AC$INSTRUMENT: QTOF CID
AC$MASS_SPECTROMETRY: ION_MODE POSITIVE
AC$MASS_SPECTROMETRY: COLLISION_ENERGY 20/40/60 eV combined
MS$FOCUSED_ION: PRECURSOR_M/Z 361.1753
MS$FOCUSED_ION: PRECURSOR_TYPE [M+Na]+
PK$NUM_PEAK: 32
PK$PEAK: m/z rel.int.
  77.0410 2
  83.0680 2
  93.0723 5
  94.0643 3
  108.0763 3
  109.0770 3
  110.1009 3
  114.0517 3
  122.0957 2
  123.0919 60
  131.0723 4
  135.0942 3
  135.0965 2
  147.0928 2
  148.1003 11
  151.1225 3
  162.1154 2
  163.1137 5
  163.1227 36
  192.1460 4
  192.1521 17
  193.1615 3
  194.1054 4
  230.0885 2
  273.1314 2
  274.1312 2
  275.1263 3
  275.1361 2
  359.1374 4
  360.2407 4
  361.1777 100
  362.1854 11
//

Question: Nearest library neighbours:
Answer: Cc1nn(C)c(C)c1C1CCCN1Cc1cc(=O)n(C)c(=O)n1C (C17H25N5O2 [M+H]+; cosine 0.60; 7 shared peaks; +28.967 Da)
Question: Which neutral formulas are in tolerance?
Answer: C15H31O6P (+0.8 ppm), C18H22N6O (+1.7 ppm), C15H23FN6O2 (-1.7 ppm), C17H29F3OS (-9.0 ppm); 36 CHNOPSFCl formulas within 10 ppm
Question: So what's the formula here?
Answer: C18H22N6O
Question: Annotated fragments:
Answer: 192.1521 C11H18N3+, 163.1227 C10H15N2+, 123.0919 C7H11N2+
Question: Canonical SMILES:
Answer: Cc1nn(C)c(C)c1C1CCCN1Cc1nc(-c2ccccn2)no1
Question: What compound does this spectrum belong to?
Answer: 2-(5-{[2-(1,3,5-trimethyl-1H-pyrazol-4-yl)pyrrolidin-1-yl]methyl}-1,2,4-oxadiazol-3-yl)pyridine
